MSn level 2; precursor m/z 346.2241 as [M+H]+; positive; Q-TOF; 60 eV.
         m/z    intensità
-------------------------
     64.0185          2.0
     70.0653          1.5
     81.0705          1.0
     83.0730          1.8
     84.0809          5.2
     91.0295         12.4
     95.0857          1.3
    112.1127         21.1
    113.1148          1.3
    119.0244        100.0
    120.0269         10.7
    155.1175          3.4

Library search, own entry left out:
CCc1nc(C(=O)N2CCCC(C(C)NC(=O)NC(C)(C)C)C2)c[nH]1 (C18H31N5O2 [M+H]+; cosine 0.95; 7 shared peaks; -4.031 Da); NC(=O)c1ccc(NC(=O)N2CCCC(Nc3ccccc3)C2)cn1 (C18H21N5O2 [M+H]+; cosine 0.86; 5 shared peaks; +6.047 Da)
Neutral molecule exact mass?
345.2165
Formulas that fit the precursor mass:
C18H27N5O2 (+1.0 ppm), C15H31ClF3N3 (+2.8 ppm), C12H29F2N5O4 (-5.6 ppm), C13H25F2N9 (-9.5 ppm); 18 CHNOPSFCl formulas within 10 ppm
Which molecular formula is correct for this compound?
C18H27N5O2
Annotate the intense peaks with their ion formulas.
155.1175 C8H15N2O+; 119.0244 C6H3N2O+; 112.1127 C7H14N+; 91.0295 C5H3N2+; 84.0809 C5H10N+
Propose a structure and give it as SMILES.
CC(NC(=O)NC(C)(C)C)C1CCCN(C(=O)c2c[nH]c(C#N)c2)C1
Name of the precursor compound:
3-tert-butyl-1-{1-[1-(5-cyano-1H-pyrrole-3-carbonyl)piperidin-3-yl]ethyl}urea
